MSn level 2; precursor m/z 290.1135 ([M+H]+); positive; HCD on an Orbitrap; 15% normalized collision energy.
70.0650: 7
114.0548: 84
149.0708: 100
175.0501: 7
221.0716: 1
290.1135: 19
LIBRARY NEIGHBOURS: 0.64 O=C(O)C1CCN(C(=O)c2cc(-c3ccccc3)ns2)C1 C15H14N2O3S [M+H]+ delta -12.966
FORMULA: C14H15N3O4
DIAGNOSTIC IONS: 70.0650 = pyrrolinium (proline/pyrrolidine immonium)
SMILES: COc1cccc(-c2noc(N3CCCC3C(=O)O)n2)c1
